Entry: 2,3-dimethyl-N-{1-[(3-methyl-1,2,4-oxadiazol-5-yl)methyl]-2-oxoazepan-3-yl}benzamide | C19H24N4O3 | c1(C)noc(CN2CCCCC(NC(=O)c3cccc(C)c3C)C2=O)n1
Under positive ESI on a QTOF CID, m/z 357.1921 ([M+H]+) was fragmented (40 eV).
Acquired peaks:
- high (over 30%): 105.0703 [C8H9+], 133.0653 [C9H9O+]
- mid (5 to 30%): 189.0665 [C10H9N2O2+]
- low (up to 5%): 77.0386 [C6H5+], 79.0542 [C6H7+], 103.0545 [C8H7+], 122.0241
CCS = 185.2
